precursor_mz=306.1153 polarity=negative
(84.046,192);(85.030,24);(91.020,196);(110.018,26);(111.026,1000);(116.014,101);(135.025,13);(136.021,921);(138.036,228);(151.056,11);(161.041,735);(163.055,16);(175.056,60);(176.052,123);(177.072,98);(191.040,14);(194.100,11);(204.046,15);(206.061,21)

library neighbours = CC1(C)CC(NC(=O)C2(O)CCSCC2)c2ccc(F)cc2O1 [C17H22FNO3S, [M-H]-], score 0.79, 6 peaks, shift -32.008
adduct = [M-H]-
formula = C16H18FNO4
smiles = CC1(C)CC(NC(=O)C2(C(=O)O)CC2)c2ccc(F)cc2O1
instrument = Bruker timsTOF Pro 2
collision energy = 60 eV
ccs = 176.7
